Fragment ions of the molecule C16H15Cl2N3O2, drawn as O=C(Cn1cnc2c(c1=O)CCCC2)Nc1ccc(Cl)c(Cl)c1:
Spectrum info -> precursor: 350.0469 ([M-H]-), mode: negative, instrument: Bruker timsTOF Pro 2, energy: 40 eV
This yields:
Strong (>30%): 149.0720 [C8H9N2O-]	163.0875 [C9H11N2O-] | Medium (5-30%): 121.0413 [C6H5N2O-]	133.0765 [C8H9N2-]	159.9725 [C6H4Cl2N-]	185.9509 [C7H2Cl2NO-] | Weak (<5%): 189.0657 [C10H9N2O2-]
CCS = 185.6
